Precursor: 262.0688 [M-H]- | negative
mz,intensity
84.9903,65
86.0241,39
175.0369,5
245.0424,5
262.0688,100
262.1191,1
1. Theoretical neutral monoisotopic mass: 263.0769
2. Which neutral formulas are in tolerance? C14H11F2NO2 (+1.1 ppm), C9H9N7O3 (-2.3 ppm), C11H12F3NO3 (-3.2 ppm); 13 CHNOPSFCl formulas within 5 ppm
3. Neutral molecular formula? C11H12F3NO3
4. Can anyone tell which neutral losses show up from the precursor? H3N (ammonia) to 245.0424
5. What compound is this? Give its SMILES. CC(N)(Cc1ccc(OC(F)(F)F)cc1)C(=O)O
6. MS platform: Orbitrap ID-X, MSn scans merged into one pseudo-MS2
7. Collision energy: stepped or merged NCE 20/40/45/60
